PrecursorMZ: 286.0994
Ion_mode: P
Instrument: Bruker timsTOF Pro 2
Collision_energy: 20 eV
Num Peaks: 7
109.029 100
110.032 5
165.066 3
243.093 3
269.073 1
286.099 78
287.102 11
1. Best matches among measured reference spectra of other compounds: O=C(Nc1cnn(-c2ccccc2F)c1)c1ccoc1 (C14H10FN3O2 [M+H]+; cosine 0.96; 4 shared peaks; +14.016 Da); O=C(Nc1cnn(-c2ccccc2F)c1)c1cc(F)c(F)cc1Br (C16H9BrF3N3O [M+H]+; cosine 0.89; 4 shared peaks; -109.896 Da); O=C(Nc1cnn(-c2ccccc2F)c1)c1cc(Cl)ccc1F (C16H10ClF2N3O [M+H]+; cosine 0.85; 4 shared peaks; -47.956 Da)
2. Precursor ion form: [M+H]+
3. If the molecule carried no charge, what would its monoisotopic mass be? 285.0914
4. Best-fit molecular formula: C15H12FN3O2
5. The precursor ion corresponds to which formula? C15H13FN3O2+
6. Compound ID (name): N-[1-(2-fluorophenyl)-1H-pyrazol-4-yl]-2-methylfuran-3-carboxamide
7. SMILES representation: Cc1occc1C(=O)Nc1cnn(-c2ccccc2F)c1
